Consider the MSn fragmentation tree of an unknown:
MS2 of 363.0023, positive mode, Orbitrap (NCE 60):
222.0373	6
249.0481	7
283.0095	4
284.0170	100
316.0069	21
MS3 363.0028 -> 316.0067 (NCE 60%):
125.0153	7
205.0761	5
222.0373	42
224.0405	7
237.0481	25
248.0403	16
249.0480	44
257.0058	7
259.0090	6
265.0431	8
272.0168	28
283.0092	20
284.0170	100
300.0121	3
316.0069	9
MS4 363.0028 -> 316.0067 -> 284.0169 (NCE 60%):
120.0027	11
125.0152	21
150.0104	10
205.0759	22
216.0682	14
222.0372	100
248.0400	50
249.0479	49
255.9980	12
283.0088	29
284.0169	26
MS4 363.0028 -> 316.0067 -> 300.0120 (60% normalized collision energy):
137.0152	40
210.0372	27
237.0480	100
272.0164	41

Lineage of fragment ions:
C16H12ClN2O2S2+ -(CH3S)-> C15H9ClN2O2S+ -(O2)-> C15H9ClN2S+
C16H12ClN2O2S2+ -(CH3S)-> C15H9ClN2O2S+ -(O)-> C15H9ClN2OS+
Adduct	[M+H]+
Formula	C16H11ClN2O2S2
Smiles	CS(=O)(=O)c1ccc2c(c1)sc1nc(-c3ccc(Cl)cc3)cn12
